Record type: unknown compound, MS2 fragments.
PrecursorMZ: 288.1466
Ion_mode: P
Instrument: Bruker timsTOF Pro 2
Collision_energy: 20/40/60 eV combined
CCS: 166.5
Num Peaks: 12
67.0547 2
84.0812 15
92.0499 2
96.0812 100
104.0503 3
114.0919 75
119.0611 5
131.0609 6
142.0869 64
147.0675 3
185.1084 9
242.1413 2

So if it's [M+H]+, the molecule itself is 288.1466 - 1.0073 = 287.1393 Da.
19 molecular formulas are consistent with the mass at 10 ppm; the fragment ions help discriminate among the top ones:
C11H18FN5O3 -0.2 ppm, 96%
C12H22N3O3P -1.9 ppm, 93%
C14H17N5O2 +3.8 ppm, 100%
C11H21N5O2S -7.9 ppm, 93%
With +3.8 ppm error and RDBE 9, C14H17N5O2 fits the fragments better than the alternatives.
Taking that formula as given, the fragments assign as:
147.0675 C7H7N4+, loss of C7H11NO2
142.0869 C7H12NO2+, loss of C7H6N4
114.0919 C6H12NO+, loss of C8H6N4O
96.0812 C6H10N+, loss of C8H8N4O2
84.0812 C5H10N+, loss of C9H8N4O2
Substructure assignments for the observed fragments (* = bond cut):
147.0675 *c1nnnn1-c1ccccc1
142.0869 *CNC1(C(=O)O)CCCC1
114.0919 *NC1(C(*)=O)CCCC1
96.0812 *CNC1(*)CCCC1
Hence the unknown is c1ccccc1-n1nnnc1CNC1(C(=O)O)CCCC1, corresponding to C14H17N5O2.
